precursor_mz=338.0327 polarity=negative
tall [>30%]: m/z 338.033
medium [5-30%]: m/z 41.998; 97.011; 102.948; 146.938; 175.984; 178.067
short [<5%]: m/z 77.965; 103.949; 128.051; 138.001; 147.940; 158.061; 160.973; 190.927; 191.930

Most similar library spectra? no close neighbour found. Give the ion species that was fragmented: [M-H]-. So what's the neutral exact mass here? 339.0411. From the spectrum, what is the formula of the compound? C12H15F2NO4S2. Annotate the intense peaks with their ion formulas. 77.965 NO2S-, 41.998 CNO-. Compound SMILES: Cc1ccsc1S(=O)(=O)NC(=O)C(F)(F)C1CCOCC1. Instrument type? Orbitrap ID-X. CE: stepped or merged NCE 20/45/60.
